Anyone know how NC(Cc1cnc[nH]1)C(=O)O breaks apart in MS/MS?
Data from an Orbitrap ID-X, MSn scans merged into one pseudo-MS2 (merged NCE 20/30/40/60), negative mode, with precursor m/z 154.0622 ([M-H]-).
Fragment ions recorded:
<pre>
66.035: 8
80.038: 6
81.045: 6
93.046: 100
110.072: 7
136.051: 5
137.035: 20
154.062: 63
</pre>
